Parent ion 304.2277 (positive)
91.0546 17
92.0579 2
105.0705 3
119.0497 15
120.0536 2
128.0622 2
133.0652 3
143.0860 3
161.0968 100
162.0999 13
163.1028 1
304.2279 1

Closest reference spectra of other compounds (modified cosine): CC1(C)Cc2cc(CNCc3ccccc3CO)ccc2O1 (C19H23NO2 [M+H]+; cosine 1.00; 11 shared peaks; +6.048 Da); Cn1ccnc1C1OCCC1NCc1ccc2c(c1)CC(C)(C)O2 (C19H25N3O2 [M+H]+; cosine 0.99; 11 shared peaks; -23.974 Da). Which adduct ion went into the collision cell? [M+H]+. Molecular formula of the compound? C19H29NO2. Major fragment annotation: 161.0968 C11H13O+; 143.0860 C11H11+; 119.0497 C8H7O+; 91.0546 C7H7+. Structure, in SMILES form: OC(C(C)C)C1(CNCc2ccc3c(c2)CC(C)(C)O3)CC1. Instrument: Bruker timsTOF Pro 2. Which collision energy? 20/40/60 eV combined. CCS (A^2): 181.5.
